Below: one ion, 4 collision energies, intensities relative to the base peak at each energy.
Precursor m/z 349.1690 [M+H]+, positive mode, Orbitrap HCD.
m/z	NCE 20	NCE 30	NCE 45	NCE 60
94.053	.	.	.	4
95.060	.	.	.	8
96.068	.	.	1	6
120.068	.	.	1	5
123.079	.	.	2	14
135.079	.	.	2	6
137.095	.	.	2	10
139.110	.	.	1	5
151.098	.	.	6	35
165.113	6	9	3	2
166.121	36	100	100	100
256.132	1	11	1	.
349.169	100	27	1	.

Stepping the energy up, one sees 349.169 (C17H25N4O2S+) lose its lead to 166.121 (C8H14N4+).
Fragments	166.121 C8H14N4+, 151.098 C7H11N4+, 123.079 C6H9N3+
Formula	C17H24N4O2S
Smiles	Cc1cc(C)c(S(=O)(=O)Nc2c(C)nc(N(C)C)nc2C)cc1C
